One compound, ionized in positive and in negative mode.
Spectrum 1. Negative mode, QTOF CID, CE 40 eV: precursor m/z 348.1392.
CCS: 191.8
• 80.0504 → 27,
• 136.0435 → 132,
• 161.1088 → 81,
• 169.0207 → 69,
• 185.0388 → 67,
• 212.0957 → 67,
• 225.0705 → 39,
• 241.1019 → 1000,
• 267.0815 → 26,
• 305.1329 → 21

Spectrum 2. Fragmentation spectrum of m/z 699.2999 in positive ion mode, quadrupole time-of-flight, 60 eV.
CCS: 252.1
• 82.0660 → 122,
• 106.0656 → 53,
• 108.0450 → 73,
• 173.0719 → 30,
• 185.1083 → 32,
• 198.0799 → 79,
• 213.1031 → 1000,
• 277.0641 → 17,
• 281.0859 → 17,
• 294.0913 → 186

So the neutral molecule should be 349.1465 from 348.1392 as [M-H]-; 349.1463 from 699.2999 as [2M+H]+.
formula	C17H23N3O3S
fragments	from the [M-H]- precursor, 241.1019 C11H17N2O2S-, 212.0957 C13H12N2O-, 185.0388 C7H9N2O2S-, 169.0207 C7H7NO2S-, 136.0435 C4H10NO2S-
name	N-[3-(tert-butylsulfamoyl)-4-methylphenyl]-3-methyl-1H-pyrrole-2-carboxamide
smiles	Cc1ccc(NC(=O)c2[nH]ccc2C)cc1S(=O)(=O)NC(C)(C)C
